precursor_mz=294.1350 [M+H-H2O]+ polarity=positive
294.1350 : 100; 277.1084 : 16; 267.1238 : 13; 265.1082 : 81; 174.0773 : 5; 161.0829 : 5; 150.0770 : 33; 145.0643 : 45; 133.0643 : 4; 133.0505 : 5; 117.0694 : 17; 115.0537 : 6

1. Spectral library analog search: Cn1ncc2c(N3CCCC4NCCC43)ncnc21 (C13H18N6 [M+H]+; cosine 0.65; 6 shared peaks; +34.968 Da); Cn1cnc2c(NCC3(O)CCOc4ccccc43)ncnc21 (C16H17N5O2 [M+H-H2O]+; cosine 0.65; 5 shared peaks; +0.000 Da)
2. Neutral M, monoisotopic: 311.1382
3. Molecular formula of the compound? C16H17N5O2
4. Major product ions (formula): 277.1084 C16H13N4O+; 267.1238 C15H15N4O+; 265.1082 C15H13N4O+; 174.0773 C8H8N5+; 150.0770 C6H8N5+; 145.0643 C10H9O+; 117.0694 C9H9+; 115.0537 C9H7+
5. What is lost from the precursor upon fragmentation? H3N (ammonia) to 277.1084; CHN (hydrogen cyanide) to 267.1238
6. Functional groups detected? alcohol; benzene ring; imidazole; pyrimidine
7. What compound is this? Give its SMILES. Cn1cnc2c(NCC(O)c3ccc4c(c3)CCO4)ncnc21
8. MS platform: Orbitrap ID-X
9. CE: 45% (normalized)
